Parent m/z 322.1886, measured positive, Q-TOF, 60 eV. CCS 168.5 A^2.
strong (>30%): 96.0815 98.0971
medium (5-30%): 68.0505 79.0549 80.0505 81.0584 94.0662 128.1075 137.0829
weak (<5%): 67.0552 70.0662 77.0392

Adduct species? [M+H]+
Give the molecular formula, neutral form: C15H23N5O3
Structure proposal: COC1CCCCN(CC(=O)N2CCn3nc(C)nc3C2)C1=O
